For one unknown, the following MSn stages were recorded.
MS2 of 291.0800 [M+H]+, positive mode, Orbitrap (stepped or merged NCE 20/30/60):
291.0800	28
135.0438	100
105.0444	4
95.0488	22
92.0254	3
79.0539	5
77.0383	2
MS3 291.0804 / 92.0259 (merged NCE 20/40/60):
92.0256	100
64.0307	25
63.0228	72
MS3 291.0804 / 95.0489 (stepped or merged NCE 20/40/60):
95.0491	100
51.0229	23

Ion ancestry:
C14H15N2O3S+, minus C8H11N2O2S gives C6H4O+
C14H15N2O3S+, minus C8H8N2O2S gives C6H7O+
What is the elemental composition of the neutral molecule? C14H14N2O3S
Putative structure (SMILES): COc1ccccc1C(=O)Nc1nc2c(s1)COCC2
